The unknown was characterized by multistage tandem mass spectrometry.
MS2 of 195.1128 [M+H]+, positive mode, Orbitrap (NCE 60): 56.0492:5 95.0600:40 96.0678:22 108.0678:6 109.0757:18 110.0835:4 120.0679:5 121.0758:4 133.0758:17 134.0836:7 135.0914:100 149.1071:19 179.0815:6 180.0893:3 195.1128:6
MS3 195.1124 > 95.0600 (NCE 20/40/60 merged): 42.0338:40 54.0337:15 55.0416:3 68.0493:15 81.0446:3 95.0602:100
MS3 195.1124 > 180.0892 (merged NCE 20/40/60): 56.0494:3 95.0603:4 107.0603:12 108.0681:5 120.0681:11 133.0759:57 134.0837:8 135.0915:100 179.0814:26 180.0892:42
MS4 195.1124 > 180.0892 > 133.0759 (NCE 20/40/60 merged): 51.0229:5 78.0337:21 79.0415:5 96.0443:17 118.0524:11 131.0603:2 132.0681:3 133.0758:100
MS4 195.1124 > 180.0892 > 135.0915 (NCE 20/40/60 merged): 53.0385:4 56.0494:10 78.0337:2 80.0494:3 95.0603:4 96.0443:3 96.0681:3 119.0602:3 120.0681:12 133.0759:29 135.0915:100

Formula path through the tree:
C10H15N2O2+ -(C5H8O2)-> C5H7N2+
C10H15N2O2+ -(CH3)-> C9H12N2O2+ -(CH3O2)-> C8H9N2+
C10H15N2O2+ -(CH3)-> C9H12N2O2+ -(CHO2)-> C8H11N2+
formula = C10H14N2O2
smiles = Cc1cn2c(n1)C(C)CC(C(=O)O)C2
